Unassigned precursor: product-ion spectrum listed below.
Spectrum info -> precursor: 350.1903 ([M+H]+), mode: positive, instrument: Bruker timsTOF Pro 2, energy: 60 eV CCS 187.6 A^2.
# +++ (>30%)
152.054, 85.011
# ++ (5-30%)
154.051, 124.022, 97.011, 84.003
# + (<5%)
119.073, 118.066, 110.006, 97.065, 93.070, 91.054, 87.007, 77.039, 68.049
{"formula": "C18H27N3O2S", "smiles": "CC(NC(=O)NC1C2CCCOC2C1(C)C)c1csc(C2CC2)n1"}
